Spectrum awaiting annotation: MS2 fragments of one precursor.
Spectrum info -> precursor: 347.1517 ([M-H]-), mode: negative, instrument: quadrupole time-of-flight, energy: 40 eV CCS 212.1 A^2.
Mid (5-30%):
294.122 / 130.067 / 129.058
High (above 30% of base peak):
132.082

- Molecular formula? C20H20N4O2
- What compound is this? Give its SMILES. N#CCCN(Cc1ccccn1)C(=O)C(=O)Nc1ccc2c(c1)CCC2
